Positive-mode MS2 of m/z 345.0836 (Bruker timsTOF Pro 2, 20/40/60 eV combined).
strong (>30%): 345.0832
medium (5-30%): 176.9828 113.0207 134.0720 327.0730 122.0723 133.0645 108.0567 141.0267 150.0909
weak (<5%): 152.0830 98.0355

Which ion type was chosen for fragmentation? [M+H]+. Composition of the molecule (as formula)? C13H14F2N4O3S. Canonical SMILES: O=S(=O)(NCC1CCC(c2ncn[nH]2)O1)c1cccc(F)c1F. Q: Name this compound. 2,3-difluoro-N-{[(2R,5S)-5-(1H-1,2,4-triazol-5-yl)oxolan-2-yl]methyl}benzene-1-sulfonamide.
